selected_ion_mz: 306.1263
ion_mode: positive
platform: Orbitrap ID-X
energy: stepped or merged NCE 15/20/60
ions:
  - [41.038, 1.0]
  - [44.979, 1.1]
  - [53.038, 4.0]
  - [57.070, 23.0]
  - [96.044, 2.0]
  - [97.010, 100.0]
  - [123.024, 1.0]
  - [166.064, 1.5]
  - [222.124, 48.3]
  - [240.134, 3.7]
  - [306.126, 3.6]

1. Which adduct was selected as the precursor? [M+H]+
2. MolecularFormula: C15H19N3O2S
3. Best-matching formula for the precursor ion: C15H20N3O2S+
4. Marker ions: 57.070 = butyl cation
5. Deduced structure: CC(C)(C)c1noc(C2CC(=O)N(Cc3cccs3)C2)n1
